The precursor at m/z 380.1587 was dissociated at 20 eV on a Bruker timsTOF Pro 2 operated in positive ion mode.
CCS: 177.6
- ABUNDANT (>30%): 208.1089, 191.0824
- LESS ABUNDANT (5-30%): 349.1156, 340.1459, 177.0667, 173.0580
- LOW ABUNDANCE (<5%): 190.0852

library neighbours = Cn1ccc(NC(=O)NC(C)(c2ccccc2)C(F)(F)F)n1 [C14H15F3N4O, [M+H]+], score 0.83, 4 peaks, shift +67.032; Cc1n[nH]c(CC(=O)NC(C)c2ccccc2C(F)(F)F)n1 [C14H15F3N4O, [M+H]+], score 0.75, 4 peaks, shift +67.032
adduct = [M+H]+
candidate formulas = C10H23F2N5O8 (-0.1 ppm), C16H30ClN3OS2 (-1.2 ppm), C19H20F3N3O2 (+1.7 ppm), C12H23FN7O4P (-5.0 ppm), C14H27ClN5O3P (-6.8 ppm); 93 CHNOPSFCl formulas within 10 ppm
formula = C19H20F3N3O2
fragments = 340.1459 C19H19FN3O2+; 208.1089 C10H14N3O2+; 191.0824 C10H11N2O2+; 177.0667 C9H9N2O2+; 173.0580 C9H8F3+
groups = amide; urea; benzene ring; trifluoromethyl
smiles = CNC(=O)c1cccc(CNC(=O)NC(C)c2ccc(C(F)(F)F)cc2)c1
name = N-methyl-3-[({[(1R)-1-[4-(trifluoromethyl)phenyl]ethyl]carbamoyl}amino)methyl]benzamide
